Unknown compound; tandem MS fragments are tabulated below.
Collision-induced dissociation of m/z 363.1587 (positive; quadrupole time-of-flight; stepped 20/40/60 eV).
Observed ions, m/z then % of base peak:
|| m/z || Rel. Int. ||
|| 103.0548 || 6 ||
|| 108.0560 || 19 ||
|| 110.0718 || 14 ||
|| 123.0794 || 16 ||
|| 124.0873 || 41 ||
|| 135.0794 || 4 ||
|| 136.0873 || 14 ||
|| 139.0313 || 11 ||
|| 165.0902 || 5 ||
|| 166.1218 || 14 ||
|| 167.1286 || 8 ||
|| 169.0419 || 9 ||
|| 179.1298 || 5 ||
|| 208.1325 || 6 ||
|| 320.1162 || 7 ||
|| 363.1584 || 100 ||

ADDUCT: [M+H]+
FORMULA: C18H23ClN4O2
SMILES: Cc1cc(OCC(=O)N2CCN(c3cnn(C)c3)CC2)cc(C)c1Cl
